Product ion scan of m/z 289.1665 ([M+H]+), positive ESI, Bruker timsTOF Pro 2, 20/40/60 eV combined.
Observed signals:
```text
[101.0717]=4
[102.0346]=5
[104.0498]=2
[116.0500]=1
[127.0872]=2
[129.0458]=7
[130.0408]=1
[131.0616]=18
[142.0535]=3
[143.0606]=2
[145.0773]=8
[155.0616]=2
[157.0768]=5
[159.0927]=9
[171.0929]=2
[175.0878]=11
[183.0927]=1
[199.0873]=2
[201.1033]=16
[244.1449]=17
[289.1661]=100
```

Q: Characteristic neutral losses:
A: CH3NO (formamide (or NH3 + CO)) to 244.1449
Q: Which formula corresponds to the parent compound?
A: C15H20N4O2
Q: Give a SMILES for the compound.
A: CN(CC(N)=O)CC1CN(c2ccc(C#N)cc2)CCO1
Q: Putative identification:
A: 2-({[4-(4-cyanophenyl)morpholin-2-yl]methyl}(methyl)amino)acetamide
